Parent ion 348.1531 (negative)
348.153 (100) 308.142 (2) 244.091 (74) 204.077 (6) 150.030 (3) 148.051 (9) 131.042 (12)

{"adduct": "[M-H]-", "candidate_formulas": "C18H21F2N3O2 (+0.6 ppm), C23H24ClN (+1.9 ppm), C16H26F2NO3P (-4.2 ppm); 50 CHNOPSFCl formulas within 10 ppm", "formula": "C18H21F2N3O2", "fragments": "244.091 C10H12F2N3O2-, 204.077 C10H10N3O2-, 148.051 C7H6N3O-, 131.042 C5H5F2N2-", "smiles": "CCC1(CNC(=O)c2cnn(C)c2C(F)F)OCCc2ccccc21", "instrument": "Bruker timsTOF Pro 2", "collision_energy": "20 eV", "ccs": "181.9"}
